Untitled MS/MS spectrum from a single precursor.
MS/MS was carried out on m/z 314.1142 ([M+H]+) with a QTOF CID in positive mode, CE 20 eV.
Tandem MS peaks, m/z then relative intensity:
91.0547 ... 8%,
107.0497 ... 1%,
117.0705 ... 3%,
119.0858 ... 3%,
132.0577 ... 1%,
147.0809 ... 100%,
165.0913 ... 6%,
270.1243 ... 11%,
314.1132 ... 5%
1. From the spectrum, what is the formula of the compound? C16H15N3O4
2. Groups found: carboxylic acid; amide; methoxy; benzene ring
3. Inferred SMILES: COc1ccc(C2(NC(=O)c3cnc(C(=O)O)cn3)CC2)cc1
